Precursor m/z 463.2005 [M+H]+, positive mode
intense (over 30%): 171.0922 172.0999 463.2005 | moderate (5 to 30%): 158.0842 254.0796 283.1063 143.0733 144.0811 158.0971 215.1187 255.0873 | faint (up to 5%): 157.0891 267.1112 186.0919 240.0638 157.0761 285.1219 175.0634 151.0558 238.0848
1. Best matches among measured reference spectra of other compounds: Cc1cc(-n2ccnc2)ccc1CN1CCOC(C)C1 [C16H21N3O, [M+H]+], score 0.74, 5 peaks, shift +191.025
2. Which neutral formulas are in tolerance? C25H26F4N2O2 (+0.4 ppm), C13H29F6N6O3P (-2.3 ppm), C13H29F2N8O6P (+3.6 ppm); 112 CHNOPSFCl formulas within 5 ppm
3. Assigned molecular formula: C25H26F4N2O2
4. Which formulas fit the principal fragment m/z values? 172.0999 C11H12N2+; 171.0922 C11H11N2+; 158.0842 C10H10N2+
5. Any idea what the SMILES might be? C(O)(CNc1cccc2nc(C)ccc12)(CC(C)(C)c1cc(F)cc2c1OCC2)C(F)(F)F
6. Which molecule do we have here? Mapracorat
7. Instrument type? Orbitrap ID-X
8. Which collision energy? NCE 20/60 merged
